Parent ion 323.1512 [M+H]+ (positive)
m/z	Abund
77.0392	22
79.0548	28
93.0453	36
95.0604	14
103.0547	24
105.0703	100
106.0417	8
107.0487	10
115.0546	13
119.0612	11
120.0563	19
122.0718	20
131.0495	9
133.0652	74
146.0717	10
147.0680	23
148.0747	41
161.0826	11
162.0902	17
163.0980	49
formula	C18H18N4O2
fragments	163.0980 C8H11N4+, 133.0652 C9H9O+, 105.0703 C8H9+
rdbe	12
groups	amide, phenol, benzene ring, pyridine, pyrazole
smiles	Cc1nn(C)c2ncc(NC(=O)C3CCc4cccc(O)c43)cc12
instrument	Bruker timsTOF Pro 2
collision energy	60 eV
